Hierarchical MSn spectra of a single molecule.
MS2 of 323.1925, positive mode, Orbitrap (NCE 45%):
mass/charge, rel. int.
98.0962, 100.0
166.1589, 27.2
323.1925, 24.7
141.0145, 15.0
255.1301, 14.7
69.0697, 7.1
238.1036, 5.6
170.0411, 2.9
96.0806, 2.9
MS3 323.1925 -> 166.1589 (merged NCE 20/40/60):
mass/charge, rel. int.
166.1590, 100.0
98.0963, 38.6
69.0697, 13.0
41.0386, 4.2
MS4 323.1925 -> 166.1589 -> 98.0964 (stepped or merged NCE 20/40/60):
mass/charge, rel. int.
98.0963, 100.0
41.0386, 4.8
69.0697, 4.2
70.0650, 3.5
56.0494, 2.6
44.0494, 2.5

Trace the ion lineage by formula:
C18H25F2N2O+ -(C7H5F2NO)-> C11H20N+ -(C5H8)-> C6H12N+
Fragmented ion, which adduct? [M+H]+. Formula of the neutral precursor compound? C18H24F2N2O. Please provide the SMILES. O=C(NCC1CCN(C2CCCC2)CC1)c1c(F)cccc1F.
